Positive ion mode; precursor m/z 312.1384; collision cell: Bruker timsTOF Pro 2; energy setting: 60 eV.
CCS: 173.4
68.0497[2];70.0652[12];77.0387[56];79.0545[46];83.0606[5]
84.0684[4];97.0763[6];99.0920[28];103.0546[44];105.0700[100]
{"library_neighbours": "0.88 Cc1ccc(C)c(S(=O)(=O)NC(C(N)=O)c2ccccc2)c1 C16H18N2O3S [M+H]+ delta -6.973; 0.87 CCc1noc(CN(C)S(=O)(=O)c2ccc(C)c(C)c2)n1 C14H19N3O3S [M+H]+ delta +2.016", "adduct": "[M+H]+", "neutral_mass": "311.1304", "formula": "C14H21N3O3S", "smiles": "NC(=O)CN1CCN(S(=O)(=O)CCc2ccccc2)CC1"}
